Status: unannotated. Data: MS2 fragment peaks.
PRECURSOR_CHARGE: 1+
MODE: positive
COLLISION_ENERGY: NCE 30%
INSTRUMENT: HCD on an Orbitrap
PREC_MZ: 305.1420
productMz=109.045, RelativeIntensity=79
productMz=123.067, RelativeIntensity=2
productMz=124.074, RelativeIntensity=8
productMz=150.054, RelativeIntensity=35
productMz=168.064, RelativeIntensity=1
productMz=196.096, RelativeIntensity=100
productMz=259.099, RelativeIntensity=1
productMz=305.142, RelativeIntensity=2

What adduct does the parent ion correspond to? [M+H]+
Chemical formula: C15H17FN4O2
Chemotaxonomic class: Benzene and substituted derivatives / Benzylamines
Enter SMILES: CCOC(=O)Nc1ccc(NCc2ccc(F)cc2)nc1N
What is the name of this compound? Flupirtine
